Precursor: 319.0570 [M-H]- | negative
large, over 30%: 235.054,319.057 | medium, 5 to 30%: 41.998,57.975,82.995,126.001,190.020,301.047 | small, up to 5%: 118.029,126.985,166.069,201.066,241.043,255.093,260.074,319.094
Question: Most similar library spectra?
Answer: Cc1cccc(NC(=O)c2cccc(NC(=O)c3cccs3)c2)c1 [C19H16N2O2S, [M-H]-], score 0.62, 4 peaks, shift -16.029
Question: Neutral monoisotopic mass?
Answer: 320.0653
Question: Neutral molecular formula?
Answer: C15H16N2O2S2
Question: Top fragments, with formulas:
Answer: 235.054 C11H11N2O2S-; 190.020 C9H6N2OS-; 126.001 C5H4NOS-; 57.975 CNS-; 41.998 CNO-
Question: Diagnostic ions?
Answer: 41.998 = cyanate
Question: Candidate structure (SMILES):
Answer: C(CO)N(Cc1ccccc1)C(=S)NC(=O)c1cccs1
Question: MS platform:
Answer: Orbitrap ID-X
Question: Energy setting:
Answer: NCE 20%
